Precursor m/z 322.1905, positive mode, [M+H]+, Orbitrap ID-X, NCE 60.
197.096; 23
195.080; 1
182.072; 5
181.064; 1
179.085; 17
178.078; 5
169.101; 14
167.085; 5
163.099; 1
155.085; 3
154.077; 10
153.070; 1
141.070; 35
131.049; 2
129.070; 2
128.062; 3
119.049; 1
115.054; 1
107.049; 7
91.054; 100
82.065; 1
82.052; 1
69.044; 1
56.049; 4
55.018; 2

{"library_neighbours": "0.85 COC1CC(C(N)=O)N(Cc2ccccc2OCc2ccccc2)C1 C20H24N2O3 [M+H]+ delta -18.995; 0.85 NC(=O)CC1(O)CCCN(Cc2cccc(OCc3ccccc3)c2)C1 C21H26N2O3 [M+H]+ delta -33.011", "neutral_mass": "321.1841", "formula": "C20H23N3O", "fragments": "197.096 C14H13O+; 179.085 C14H11+; 178.078 C14H10+; 169.101 C13H13+; 167.085 C13H11+; 154.077 C12H10+; 107.049 C7H7O+; 91.054 C7H7+", "groups": "secondary amine; benzene ring; imidazole", "smiles": "c1ccc(COc2cccc(CNCCCn3ccnc3)c2)cc1", "name": "N-[3-(benzyloxy)benzyl]-N-[3-(1H-imidazol-1-yl)propyl]amine"}
